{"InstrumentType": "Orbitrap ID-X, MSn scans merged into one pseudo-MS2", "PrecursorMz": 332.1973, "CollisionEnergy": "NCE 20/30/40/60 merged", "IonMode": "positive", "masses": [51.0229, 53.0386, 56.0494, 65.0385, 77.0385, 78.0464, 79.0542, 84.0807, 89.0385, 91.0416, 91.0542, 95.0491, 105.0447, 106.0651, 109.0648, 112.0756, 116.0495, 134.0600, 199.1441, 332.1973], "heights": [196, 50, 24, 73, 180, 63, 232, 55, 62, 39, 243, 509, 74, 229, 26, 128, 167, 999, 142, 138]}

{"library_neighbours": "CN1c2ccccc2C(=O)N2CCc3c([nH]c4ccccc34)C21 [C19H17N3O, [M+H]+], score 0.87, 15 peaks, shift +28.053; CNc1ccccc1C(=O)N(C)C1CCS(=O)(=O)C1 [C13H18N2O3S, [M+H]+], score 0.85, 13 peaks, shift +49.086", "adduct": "[M+H]+", "neutral_mass": "331.1896", "formula": "C18H25N3O3", "fragments": "134.0600 C8H8NO+; 95.0491 C6H7O+; 91.0542 C7H7+", "diagnostic_ions": "77.0385 = phenyl", "smiles": "CNc1ccccc1C(=O)N1CCC(C(=O)N2CCOCC2)CC1"}
